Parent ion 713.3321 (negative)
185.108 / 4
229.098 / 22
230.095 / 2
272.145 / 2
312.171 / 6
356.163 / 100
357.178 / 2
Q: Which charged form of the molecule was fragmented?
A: [2M-H]-
Q: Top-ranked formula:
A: C19H23N3O4
Q: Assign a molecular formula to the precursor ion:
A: C38H45N6O8-
Q: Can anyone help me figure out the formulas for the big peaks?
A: 356.163 C19H22N3O4-, 312.171 C18H22N3O2-, 185.108 C12H13N2-
Q: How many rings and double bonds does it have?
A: 10
Q: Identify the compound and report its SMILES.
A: Cc1ccc(C)c(-n2ncc(C(=O)N3CCOC(CC(=O)O)C3)c2C)c1
Q: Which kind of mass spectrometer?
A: Bruker timsTOF Pro 2
Q: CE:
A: 40 eV
Q: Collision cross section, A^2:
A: 259.4
